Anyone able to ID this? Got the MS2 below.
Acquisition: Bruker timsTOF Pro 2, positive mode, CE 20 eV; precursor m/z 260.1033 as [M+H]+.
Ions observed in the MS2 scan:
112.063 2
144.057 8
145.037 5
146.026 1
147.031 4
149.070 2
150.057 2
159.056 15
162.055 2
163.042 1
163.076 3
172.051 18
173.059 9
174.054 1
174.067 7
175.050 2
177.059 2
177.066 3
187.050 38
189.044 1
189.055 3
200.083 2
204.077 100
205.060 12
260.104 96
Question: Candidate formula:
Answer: C13H13N3O3
Question: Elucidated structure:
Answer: CCc1nc(COc2ccc(C#N)cc2OC)no1
